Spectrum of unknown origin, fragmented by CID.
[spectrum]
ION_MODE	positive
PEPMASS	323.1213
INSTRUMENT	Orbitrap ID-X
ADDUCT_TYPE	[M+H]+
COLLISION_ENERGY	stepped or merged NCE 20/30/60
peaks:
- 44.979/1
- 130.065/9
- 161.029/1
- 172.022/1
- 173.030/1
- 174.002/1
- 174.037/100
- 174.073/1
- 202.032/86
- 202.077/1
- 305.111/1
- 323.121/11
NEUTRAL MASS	322.1140
PRECURSOR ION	C19H19N2OS+
FRAGMENTS	202.032 C11H8NOS+; 174.037 C10H8NS+; 130.065 C9H8N+
FORMULA	C19H18N2OS
RDBE	12
GROUPS	amide; thioether; benzene ring; pyridine
SMILES	Cc1cccc(C)c1NC(=O)CSc1cccc2cccnc12
